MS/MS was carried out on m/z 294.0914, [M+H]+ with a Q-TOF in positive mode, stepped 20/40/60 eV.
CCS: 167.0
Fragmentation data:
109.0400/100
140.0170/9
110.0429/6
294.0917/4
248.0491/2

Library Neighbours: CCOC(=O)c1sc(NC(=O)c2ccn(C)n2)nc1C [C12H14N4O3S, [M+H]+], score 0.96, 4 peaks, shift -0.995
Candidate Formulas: C11H9F2N7O (+1.6 ppm), C13H15N3O3S (+2.4 ppm), C13H18ClF2NS (+8.4 ppm); 42 CHNOPSFCl formulas within 10 ppm
Formula: C13H15N3O3S
Fragments: 140.0170 C6H6NOS+; 109.0400 C5H5N2O+
Rdbe: 8
Groups: ester, amide, thiophene, pyrazole
Smiles: CCOC(=O)c1sc(NC(=O)c2ccn(C)n2)cc1C
Name: ethyl 3-methyl-5-(1-methyl-1H-pyrazole-3-amido)thiophene-2-carboxylate
